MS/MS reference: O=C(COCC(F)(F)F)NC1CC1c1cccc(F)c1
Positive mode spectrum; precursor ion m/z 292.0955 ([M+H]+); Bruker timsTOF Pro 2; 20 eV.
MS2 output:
big peaks (30-100%) | 135.0610 152.0875 164.0874
mid-size peaks (5-30%) | 113.0215 123.0611 170.0428 264.1014 292.0961
CCS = 161.9
